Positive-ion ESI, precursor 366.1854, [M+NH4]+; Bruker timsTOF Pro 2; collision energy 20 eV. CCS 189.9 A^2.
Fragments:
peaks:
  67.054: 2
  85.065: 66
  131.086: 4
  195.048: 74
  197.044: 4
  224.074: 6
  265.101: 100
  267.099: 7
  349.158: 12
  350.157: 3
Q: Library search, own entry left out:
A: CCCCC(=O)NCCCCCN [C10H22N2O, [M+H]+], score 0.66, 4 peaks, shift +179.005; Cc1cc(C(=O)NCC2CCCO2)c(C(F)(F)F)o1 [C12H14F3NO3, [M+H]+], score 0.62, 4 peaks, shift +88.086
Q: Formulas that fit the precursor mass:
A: C11H24N8OS2 (+0.4 ppm), C18H24N2O3S (+2.3 ppm), C15H20N6O4 (-8.7 ppm); 66 CHNOPSFCl formulas within 10 ppm
Q: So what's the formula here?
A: C18H24N2O3S
Q: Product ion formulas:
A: 349.158 C18H25N2O3S+, 265.101 C13H17N2O2S+, 224.074 C11H14NO2S+, 195.048 C10H11O2S+, 85.065 C5H9O+
Q: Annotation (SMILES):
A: C1CCCc2cc(S(=O)(=O)N(CCC#N)C3CCOCC3)ccc21
